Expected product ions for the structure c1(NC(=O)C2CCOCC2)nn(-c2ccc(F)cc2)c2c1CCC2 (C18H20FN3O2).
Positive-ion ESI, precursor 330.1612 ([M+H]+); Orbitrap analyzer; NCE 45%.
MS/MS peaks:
mz,intensity
312.1515,6
218.1094,100
201.0826,89
191.0983,9
85.0648,31
67.0542,41
57.0699,21
43.0179,14
